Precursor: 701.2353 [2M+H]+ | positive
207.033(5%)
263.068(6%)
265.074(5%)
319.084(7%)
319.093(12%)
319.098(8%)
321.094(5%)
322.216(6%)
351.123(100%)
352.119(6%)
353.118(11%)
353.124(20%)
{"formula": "C16H19ClN4O3", "groups": "amide; methoxy; benzene ring; morpholine; aryl chloride", "name": "4-[2-(3-chlorophenyl)-5-methyl-2H-1,2,3-triazole-4-carbonyl]-2-(methoxymethyl)morpholine", "smiles": "COCC1CN(C(=O)c2nn(-c3cccc(Cl)c3)nc2C)CCO1", "instrument": "Bruker timsTOF Pro 2", "collision_energy": "40 eV", "ccs": "244.4"}
